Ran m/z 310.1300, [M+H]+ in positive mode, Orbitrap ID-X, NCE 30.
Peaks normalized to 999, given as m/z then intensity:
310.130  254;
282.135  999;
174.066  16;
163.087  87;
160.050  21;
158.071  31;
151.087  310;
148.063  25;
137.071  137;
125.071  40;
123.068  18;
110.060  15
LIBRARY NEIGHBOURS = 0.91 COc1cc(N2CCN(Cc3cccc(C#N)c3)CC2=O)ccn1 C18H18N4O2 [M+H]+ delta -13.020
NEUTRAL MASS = 309.1226
FORMULA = C16H15N5O2
RDBE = 12
SMILES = COc1cc(N2CCN(c3ccc(C#N)cn3)CC2=O)ccn1
NAME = 6-[4-(2-Methoxypyridin-4-yl)-3-oxopiperazin-1-yl]pyridine-3-carbonitrile
